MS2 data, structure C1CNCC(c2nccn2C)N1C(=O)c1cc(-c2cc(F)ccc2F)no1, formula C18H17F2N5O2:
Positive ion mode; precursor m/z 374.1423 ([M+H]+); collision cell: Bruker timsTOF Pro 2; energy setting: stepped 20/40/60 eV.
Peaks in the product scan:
83.0606: 20
95.0610: 6
97.0767: 40
107.0613: 6
109.0770: 5
124.0877: 7
152.0314: 25
180.0262: 27
251.0632: 4
278.0735: 4
292.0889: 4
374.1430: 100
Ion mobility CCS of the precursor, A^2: 191.2
